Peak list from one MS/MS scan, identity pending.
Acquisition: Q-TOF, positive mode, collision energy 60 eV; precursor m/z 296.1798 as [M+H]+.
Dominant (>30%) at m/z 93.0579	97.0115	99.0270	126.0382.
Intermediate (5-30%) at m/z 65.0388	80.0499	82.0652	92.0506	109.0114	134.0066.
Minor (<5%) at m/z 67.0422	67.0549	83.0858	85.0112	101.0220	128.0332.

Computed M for [M+H]+: 296.1798 - 1.0073 = 295.1725
The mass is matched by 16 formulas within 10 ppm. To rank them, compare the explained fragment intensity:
C15H25N3OS +2.3 ppm, 98%
C8H22FN9S +7.6 ppm, 90%
C12H23F2N3O3 +6.0 ppm, 69%
C17H23F2NO -7.6 ppm, 33%
Best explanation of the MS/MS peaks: C15H25N3OS (+2.3 ppm, RDBE 5).
Identify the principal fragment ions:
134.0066 C7H4NS+, loss of C8H22N2O
126.0382 C6H8NS+, loss of C9H18N2O
109.0114 C6H5S+, loss of C9H21N3O
99.0270 C5H7S+, loss of C10H19N3O
97.0115 C5H5S+, loss of C10H21N3O
93.0579 C6H7N+, loss of C9H19N2OS
92.0506 C6H6N+, loss of C9H20N2OS
82.0652 C5H8N+, loss of C10H18N2OS
65.0388 C5H5+, loss of C10H21N3OS
Which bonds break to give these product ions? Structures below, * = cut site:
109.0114 *CC(*)c1cccs1
99.0270 *C(*)c1cccs1
97.0115 *C(*)c1cccs1
Note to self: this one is CN(C)C(CNC(=O)NC(C)(C)C1CC1)c1cccs1, C15H25N3OS.
